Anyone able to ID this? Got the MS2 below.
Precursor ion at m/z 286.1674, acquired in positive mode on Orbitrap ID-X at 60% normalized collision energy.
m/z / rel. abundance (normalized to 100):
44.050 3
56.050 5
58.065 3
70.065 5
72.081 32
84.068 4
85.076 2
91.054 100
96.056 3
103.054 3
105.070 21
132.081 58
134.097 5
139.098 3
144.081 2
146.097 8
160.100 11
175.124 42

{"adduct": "[M+H]+", "neutral_mass": "285.1590", "fragments": "175.124 C11H15N2+; 160.100 C10H12N2+; 146.097 C10H12N+; 132.081 C9H10N+; 105.070 C8H9+; 91.054 C7H7+; 72.081 C4H10N+; 70.065 C4H8N+", "diagnostic_ions": "91.054 = benzyl/tropylium", "formula": "C15H19N5O", "rdbe": "9", "groups": "lactam; tertiary amine; benzene ring; piperazine", "smiles": "Cn1ncnc1CN1CCN(Cc2ccccc2)C(=O)C1"}
